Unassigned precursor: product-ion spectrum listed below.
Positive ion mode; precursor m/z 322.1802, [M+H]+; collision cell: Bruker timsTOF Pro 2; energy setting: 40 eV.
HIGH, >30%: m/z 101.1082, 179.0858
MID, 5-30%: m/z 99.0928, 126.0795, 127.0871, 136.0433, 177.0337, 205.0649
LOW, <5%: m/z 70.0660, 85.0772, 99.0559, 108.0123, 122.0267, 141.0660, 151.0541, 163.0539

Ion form [M+H]+; neutral M computed as 322.1802 - 1.0073 = 321.1729.
Note: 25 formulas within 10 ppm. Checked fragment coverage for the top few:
C21H23NO2 +0.1 ppm, 59%
C12H25FN5O2P -0.2 ppm, 79%
C11H21F2N7O2 +1.4 ppm, 99%
C13H27N3O4S +2.2 ppm, 99%
C17H19N7 +8.5 ppm, 78%
Spectrum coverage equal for C13H27N3O4S and C11H21F2N7O2. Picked C13H27N3O4S, +2.2 ppm, RDBE 2.
Annotated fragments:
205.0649 C7H13N2O3S+, loss of C6H15NO
179.0858 C6H15N2O2S+, loss of C7H13NO2
127.0871 C6H11N2O+, loss of C7H17NO3S
126.0795 C6H10N2O+, loss of C7H18NO3S
101.1082 C5H13N2+, loss of C8H15NO4S
In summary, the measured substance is CCC(C)(CNC(=O)N1CCCN(S(C)(=O)=O)CC1)OC, of composition C13H27N3O4S.
